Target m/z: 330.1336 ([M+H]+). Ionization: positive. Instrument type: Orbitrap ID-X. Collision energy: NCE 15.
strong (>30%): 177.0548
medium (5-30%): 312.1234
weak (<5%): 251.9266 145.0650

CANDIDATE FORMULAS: C18H19NO5 (0.0 ppm), C10H23N3O7S (+2.0 ppm), C19H23NS2 (-2.6 ppm), C11H22ClF2N5S (+3.3 ppm), C19H20FNOS (+4.1 ppm); 24 CHNOPSFCl formulas within 5 ppm
FORMULA: C18H19NO5
DIAGNOSTIC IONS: 177.0548 = feruloyl acylium
RDBE: 10
CLASS: Phenylpropanoids and polyketides > Cinnamic acids and derivatives > Hydroxycinnamic acids and derivatives
NAME: N-Feruloyloctopamine
SMILES: COc1cc(C=CC(=O)NCC(O)c2ccc(O)cc2)ccc1O
REPORTED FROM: Solanum melongena, Caroxylon tetrandrum, Solanum tuberosum, Antidesma pentandrum and others
